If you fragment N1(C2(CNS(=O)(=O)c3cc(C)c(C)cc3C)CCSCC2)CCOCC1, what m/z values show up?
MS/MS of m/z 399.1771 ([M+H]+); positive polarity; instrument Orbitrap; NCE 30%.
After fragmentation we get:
m/z 88.076 / 100 = C4H10NO+, 113.042 / 85 = C6H9S+, 183.047 / 21 = C9H11O2S+, 399.177 / 19 = C19H31N2O3S2+, 312.108 / 19 = C15H22NO2S2+, 147.092 / 10, 137.096 / 7 = C9H13O+, 79.054 / 3
